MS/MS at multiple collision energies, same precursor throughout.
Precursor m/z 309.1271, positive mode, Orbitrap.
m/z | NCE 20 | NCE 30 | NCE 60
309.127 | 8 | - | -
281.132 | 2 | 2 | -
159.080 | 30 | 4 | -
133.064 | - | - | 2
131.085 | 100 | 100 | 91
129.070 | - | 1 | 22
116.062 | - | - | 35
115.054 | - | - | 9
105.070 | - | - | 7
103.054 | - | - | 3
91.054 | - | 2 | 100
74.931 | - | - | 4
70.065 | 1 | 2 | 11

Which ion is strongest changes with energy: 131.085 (C10H11+) at the low end, 91.054 (C7H7+) at the high end.
{"adduct": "[M+H]+", "fragments": "159.080 C11H11O+; 131.085 C10H11+; 129.070 C10H9+; 116.062 C9H8+; 91.054 C7H7+; 70.065 C4H8N+", "formula": "C15H20N2O3S", "smiles": "Cc1cccc(C2(C(=O)N3CCC(S(N)(=O)=O)C3)CC2)c1"}
